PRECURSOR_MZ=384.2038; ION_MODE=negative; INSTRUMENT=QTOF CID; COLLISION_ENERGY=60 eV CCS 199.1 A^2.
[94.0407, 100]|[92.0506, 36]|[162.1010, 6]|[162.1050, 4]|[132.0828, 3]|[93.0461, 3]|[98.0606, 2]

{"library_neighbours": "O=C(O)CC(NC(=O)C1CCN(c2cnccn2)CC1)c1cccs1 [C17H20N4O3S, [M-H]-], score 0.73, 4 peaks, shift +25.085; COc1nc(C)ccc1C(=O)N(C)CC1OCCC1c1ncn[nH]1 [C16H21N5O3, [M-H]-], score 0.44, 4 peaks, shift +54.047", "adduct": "[M+HCOO]-", "neutral_mass": "339.2059", "candidate_formulas": "C19H25N5O (-0.9 ppm), C16H26FN5O2 (-4.3 ppm), C13H30ClN5O3 (+5.5 ppm), C17H30N3O2P (-5.8 ppm); 20 CHNOPSFCl formulas within 10 ppm", "formula": "C19H25N5O", "fragments": "162.1050 C9H12N3-, 94.0407 C4H4N3-, 92.0506 C6H6N-", "groups": "amide, aniline nitrogen, benzene ring, piperidine", "smiles": "CC(CNc1ccccc1)NC(=O)C1CCN(c2cnccn2)CC1", "name": "N-[1-(phenylamino)propan-2-yl]-1-(pyrazin-2-yl)piperidine-4-carboxamide"}
